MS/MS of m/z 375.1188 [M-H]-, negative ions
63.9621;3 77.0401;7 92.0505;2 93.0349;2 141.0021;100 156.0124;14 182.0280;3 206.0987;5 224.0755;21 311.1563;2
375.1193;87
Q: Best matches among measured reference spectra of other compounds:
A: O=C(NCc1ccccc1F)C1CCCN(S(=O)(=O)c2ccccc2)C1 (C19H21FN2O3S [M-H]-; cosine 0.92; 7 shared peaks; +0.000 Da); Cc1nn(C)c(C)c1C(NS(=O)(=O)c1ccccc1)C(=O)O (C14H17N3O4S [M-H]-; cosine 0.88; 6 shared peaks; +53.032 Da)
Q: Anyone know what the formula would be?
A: C19H21FN2O3S
Q: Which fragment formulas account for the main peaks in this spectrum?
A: 224.0755 C11H14NO2S-, 156.0124 C6H6NO2S-, 141.0021 C6H5O2S-
Q: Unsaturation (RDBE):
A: 10
Q: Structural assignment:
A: O=C(NCc1cccc(F)c1)C1CCCN(S(=O)(=O)c2ccccc2)C1
Q: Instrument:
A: Bruker timsTOF Pro 2
Q: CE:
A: 20/40/60 eV combined
Q: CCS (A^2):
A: 186.8
